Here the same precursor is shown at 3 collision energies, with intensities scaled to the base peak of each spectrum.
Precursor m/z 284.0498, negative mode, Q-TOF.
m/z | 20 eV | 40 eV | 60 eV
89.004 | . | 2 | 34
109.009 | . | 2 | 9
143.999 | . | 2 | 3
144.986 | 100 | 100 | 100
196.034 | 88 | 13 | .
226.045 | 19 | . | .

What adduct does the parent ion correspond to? [M-H]-
Formula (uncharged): C13H13ClFNO3
Connectivity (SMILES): O=C(COc1ccc(Cl)c(F)c1)NC1C2COCC21
